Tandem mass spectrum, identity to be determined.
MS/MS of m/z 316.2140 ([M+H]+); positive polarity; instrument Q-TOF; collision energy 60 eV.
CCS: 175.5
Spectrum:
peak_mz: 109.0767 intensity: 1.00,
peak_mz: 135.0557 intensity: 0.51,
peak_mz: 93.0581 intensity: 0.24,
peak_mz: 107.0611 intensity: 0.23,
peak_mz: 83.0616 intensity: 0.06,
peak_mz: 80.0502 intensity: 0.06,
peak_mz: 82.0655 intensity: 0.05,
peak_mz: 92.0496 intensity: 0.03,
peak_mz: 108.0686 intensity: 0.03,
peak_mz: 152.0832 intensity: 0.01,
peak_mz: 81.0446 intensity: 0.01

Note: [M+H]+ assumed; M = 316.2140 - 1.0073 = 315.2067 Da.
Note: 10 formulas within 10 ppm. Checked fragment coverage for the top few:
C14H26FN5O2 -1.0 ppm, 77%
C17H25N5O +2.6 ppm, 100%
C15H30N3O2P -2.7 ppm, 77%
C14H29N5OS -8.1 ppm, 77%
Going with C17H25N5O here - most fragments fit it, +2.6 ppm off, RDBE 8.
Taking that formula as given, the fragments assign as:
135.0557 C7H7N2O+, loss of C10H19N3
109.0767 C6H9N2+, loss of C11H17N3O
107.0611 C6H7N2+, loss of C11H19N3O
93.0581 C6H7N+, loss of C11H19N4O
83.0616 C4H7N2+, loss of C13H19N3O
Substructures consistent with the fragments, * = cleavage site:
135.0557 *C(=O)NCc1ccncc1
109.0767 *NCc1ccncc1
107.0611 *NCc1ccncc1
93.0581 *Cc1ccncc1
Match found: C17H25N5O / Cc1nn(C(C)(C)C)cc1C(C)NC(=O)NCc1ccncc1
